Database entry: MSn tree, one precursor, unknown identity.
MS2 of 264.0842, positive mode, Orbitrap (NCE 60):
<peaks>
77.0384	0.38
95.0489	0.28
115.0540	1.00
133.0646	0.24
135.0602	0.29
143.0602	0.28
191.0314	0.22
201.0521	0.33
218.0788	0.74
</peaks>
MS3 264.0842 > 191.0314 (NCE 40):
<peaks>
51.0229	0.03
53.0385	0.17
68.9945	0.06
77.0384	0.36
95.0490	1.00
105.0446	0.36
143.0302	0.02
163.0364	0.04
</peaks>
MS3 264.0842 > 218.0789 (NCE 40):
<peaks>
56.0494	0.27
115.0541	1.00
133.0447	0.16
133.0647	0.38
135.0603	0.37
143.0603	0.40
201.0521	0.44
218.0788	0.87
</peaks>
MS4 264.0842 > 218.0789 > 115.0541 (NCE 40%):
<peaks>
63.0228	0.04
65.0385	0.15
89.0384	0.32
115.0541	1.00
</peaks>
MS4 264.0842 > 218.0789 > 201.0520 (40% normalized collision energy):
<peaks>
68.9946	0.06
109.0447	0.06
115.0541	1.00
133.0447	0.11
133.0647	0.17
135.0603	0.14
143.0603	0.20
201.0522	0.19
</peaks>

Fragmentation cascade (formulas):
C11H13F3NO3+ -(CH2O2)-> C10H11F3NO+ -(CH4F3NO)-> C9H7+
C11H13F3NO3+ -(CH2O2)-> C10H11F3NO+ -(H3N)-> C10H8F3O+
- Ionized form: [M+H]+
- Top-ranked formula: C11H12F3NO3
- Candidate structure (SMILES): CC(N)(Cc1ccc(OC(F)(F)F)cc1)C(=O)O
